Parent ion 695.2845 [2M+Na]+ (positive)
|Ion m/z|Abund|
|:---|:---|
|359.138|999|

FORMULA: C20H20N2O3
INSTRUMENT: Bruker timsTOF Pro 2
COLLISION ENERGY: 20/40/60 eV combined
CCS: 255.5
